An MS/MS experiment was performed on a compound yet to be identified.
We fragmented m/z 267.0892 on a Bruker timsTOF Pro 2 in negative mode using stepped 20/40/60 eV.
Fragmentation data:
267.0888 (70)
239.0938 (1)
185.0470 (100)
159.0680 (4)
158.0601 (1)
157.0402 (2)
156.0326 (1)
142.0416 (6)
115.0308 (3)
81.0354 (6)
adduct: [M-H]-
formula: C14H12N4O2
name: 5-methyl-N-[3-(4H-1,2,4-triazol-3-yl)phenyl]furan-2-carboxamide
smiles: Cc1ccc(C(=O)Nc2cccc(-c3nnc[nH]3)c2)o1
